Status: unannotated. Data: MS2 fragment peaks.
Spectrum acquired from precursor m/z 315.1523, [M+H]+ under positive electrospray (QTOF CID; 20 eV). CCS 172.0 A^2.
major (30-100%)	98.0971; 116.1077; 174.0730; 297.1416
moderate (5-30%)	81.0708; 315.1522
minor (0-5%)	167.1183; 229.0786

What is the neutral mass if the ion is [M+H]+? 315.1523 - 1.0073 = 314.1450 Da.
My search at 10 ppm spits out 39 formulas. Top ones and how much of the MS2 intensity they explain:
C10H18N8O4 -0.2 ppm, 100%
C15H20F2N2O3 +2.6 ppm, 100%
C18H19FN2O2 +6.3 ppm, 100%
C8H17F3N8O2 +7.5 ppm, 100%
Tie-break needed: C15H20F2N2O3 = C10H18N8O4 on fragment coverage. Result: C15H20F2N2O3 (+2.6 ppm, RDBE 6).
Key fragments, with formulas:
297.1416 C15H19F2N2O2+, loss of water (H2O)
174.0730 C8H10F2NO+, loss of C7H11NO2
116.1077 C6H14NO+, loss of C9H7F2NO2
98.0971 C6H12N+, loss of C9H9F2NO3
81.0708 C6H9+, loss of C9H12F2N2O3
Give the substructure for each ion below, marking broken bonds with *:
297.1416 *C1CCCC1CNC(=O)NCCOc1ccc(F)cc1F
174.0730 *NCCOc1ccc(F)cc1F
116.1077 *NCC1CCCC1O
98.0971 *NCC1CCCC1*
Confirmed: O=C(NCCOc1ccc(F)cc1F)NCC1CCCC1O (C15H20F2N2O3).
